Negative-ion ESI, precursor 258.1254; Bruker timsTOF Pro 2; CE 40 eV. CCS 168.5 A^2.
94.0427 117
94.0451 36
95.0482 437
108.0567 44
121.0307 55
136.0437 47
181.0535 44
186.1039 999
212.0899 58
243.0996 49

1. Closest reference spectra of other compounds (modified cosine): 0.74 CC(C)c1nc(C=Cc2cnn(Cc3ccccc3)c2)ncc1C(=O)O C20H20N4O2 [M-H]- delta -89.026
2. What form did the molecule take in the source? [M-H]-
3. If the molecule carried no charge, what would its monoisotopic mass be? 259.1321
4. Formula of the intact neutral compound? C14H17N3O2
5. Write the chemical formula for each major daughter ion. 243.0996 C13H13N3O2-, 186.1039 C11H12N3-, 108.0567 C5H6N3-, 94.0427 C4H4N3-
6. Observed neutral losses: CH3 (a methyl radical) to 243.0996
7. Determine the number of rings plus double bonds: 8
8. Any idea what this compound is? 2-methoxy-N-[3-(2-phenylethyl)-1H-pyrazol-5-yl]acetamide
9. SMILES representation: COCC(=O)Nc1cc(CCc2ccccc2)n[nH]1
